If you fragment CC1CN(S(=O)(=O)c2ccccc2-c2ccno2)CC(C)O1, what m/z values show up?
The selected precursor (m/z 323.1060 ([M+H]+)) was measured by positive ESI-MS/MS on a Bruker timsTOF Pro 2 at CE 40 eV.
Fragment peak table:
30-100%: 70.0657 [C4H8N+], 71.0736 [C4H9N+], 89.0392, 100.0760 [C5H10NO+], 115.0998 [C6H13NO+], 116.0499 [C8H6N+], 153.0006 [C7H5O2S+]. 5-30%: 82.0653 [C5H8N+], 96.0810 [C6H10N+], 97.0109 [C5H5S+], 98.0969 [C6H12N+], 109.0109, 114.0920 [C6H12NO+], 125.0059 [C6H5OS+], 129.0705, 134.0058 [C7H4NS+], 135.9981, 137.0059, 144.0446 [C9H6NO+], 208.0061 [C9H6NO3S+].
